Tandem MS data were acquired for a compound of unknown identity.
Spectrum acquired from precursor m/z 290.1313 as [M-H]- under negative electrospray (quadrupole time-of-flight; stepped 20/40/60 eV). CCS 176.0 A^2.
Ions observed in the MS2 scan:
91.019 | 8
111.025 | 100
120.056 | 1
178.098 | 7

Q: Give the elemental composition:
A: C15H18FN3O2
Q: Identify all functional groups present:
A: amide, benzene ring, pyrazole, aryl fluoride
Q: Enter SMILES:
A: CCc1cc(C(=O)NCC(C)Oc2cccc(F)c2)[nH]n1
